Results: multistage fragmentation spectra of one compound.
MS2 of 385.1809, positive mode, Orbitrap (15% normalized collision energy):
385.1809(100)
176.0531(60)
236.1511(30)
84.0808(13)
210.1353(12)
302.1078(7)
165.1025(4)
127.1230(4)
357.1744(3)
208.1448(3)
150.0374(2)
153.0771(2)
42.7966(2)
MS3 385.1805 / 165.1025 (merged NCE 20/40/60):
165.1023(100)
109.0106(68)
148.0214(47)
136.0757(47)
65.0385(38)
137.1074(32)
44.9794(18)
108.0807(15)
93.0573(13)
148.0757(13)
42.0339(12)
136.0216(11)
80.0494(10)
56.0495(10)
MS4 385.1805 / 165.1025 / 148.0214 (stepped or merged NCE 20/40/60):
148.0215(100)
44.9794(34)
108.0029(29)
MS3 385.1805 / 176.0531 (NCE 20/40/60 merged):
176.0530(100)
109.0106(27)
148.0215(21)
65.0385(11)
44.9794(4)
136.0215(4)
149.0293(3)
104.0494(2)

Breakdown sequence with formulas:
C19H25N6OS+, minus C9H15N5O gives C10H10NS+
{"adduct": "[M+H]+", "formula": "C19H24N6OS", "smiles": "n1nc(C(=O)NC(C)Cc2nc3ccccc3s2)c(C)n1C1CCNCC1"}
